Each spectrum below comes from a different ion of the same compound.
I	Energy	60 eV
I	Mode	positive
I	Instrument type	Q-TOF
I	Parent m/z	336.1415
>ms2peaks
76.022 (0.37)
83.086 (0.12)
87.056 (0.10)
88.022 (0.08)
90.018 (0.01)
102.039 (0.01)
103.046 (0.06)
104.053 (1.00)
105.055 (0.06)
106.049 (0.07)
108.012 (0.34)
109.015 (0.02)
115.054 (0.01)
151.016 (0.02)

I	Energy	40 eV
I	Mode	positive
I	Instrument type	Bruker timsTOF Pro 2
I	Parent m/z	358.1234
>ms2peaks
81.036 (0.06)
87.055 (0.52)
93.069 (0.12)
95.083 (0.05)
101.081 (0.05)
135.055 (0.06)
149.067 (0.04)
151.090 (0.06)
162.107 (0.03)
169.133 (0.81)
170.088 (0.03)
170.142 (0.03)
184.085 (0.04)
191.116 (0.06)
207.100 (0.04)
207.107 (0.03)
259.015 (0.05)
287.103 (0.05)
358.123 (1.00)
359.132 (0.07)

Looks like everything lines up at 335.1342 from 336.1415 as [M+H]+; 335.1342 from 358.1234 as [M+Na]+ neutral.
{"formula": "C13H25N3O3S2", "fragments": "from the [M+H]+ precursor, 108.012 C2H6NO2S+, 104.053 C4H10NS+, 87.056 C3H7N2O+, 83.086 C6H11+, 76.022 C2H6NS+", "smiles": "O=C(NCCS(=O)(=O)N1CCSCC1)NC1CCCCC1"}
